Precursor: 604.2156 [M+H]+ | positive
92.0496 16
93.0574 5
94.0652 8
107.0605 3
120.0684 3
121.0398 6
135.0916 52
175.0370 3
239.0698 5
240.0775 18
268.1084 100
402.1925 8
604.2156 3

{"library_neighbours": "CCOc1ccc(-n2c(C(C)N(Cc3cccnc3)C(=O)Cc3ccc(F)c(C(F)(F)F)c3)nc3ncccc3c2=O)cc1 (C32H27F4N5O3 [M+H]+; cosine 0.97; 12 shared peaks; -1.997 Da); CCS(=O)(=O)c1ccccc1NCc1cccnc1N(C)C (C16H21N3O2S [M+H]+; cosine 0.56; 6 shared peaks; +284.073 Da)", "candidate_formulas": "C32H28F3N5O4 (-1.7 ppm), C21H40ClF2NO14 (-3.7 ppm), C31H38ClNO7S (+4.3 ppm); 328 CHNOPSFCl formulas within 5 ppm", "formula": "C32H28F3N5O4", "precursor_ion": "C32H29F3N5O4+", "smiles": "CCOc1ccc(-n2c(C(C)N(Cc3cccnc3)C(=O)Cc3ccc(OC(F)(F)F)cc3)nc3ncccc3c2=O)cc1", "instrument": "Orbitrap ID-X", "collision_energy": "NCE 20/30/60 merged"}
